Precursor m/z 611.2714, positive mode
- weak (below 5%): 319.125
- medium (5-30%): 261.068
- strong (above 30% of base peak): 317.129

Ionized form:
[2M+Na]+
Molecule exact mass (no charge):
294.1402
Which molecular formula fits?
C15H22N2O2S
Rings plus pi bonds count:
6
Instrument:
Bruker timsTOF Pro 2
CE:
stepped 20/40/60 eV
Collision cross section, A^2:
255.0
